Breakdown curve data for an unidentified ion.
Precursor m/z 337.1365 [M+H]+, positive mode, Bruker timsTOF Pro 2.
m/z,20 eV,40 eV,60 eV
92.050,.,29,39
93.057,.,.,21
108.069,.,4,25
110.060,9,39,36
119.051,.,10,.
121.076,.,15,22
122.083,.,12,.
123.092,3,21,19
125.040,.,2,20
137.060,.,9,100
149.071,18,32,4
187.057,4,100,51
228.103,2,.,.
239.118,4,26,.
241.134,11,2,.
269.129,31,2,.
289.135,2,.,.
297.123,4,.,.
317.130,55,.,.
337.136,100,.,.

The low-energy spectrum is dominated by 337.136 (C17H19F2N2O3+), the high-energy spectrum by 137.060 (C8H9O2+).
fragments: 317.130 C17H18FN2O3+, 269.129 C16H17N2O2+, 241.134 C15H17N2O+, 239.118 C15H15N2O+, 187.057 C9H9F2O2+, 149.071 C8H9N2O+, 137.060 C8H9O2+, 125.040 C7H6FO+
formula: C17H18F2N2O3
smiles: COc1ccc(CC(=O)N(C)c2cccnc2C)cc1OC(F)F
name: 2-[3-(difluoromethoxy)-4-methoxyphenyl]-N-methyl-N-(2-methylpyridin-3-yl)acetamide
